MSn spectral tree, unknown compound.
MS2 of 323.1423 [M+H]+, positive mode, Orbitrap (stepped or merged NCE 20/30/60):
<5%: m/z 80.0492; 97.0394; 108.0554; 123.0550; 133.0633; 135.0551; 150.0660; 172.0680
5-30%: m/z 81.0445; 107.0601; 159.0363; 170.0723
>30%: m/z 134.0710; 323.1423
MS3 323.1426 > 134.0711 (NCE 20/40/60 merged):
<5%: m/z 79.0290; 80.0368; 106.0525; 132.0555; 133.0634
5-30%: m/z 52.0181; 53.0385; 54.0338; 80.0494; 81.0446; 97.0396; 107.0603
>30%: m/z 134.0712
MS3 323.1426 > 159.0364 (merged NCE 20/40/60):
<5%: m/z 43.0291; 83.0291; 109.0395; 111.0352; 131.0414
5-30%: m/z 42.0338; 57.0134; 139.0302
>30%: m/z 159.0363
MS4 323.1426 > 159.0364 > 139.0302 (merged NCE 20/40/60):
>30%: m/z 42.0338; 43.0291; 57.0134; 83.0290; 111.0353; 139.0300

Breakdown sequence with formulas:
C14H17F2N6O+ -(C7H9F2N3O)-> C7H8N3+
C14H17F2N6O+ -(C8H12N4)-> C6H5F2N2O+ -(FH)-> C6H4FN2O+
Formula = C14H16F2N6O
Smiles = CN(C(=O)c1cn(C)nc1C(F)F)C1CN(c2cnccn2)C1
